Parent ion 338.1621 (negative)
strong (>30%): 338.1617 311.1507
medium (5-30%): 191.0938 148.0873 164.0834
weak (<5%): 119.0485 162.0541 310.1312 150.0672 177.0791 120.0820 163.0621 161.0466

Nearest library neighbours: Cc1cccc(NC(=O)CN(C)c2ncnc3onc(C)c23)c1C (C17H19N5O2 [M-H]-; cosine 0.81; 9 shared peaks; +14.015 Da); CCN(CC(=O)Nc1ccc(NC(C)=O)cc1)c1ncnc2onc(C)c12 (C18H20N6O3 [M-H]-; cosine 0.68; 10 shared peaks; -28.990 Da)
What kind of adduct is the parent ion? [M-H]-
Candidate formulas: C18H21N5O2 (-0.4 ppm), C15H25ClF3N3 (+1.4 ppm), C10H25N7O4S (+1.5 ppm), C13H21F4N5O (+3.4 ppm), C15H22FN5O3 (-3.8 ppm); 29 CHNOPSFCl formulas within 10 ppm
Give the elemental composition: C18H21N5O2
Which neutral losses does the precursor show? C2H4 (ethylene) to 310.1312
Which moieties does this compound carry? amide, benzene ring, pyrimidine
Any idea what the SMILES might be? CCN(CC(=O)Nc1c(C)cccc1C)c1ncnc2onc(C)c12
Instrument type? Bruker timsTOF Pro 2
Energy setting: 20 eV
CCS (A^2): 191.4
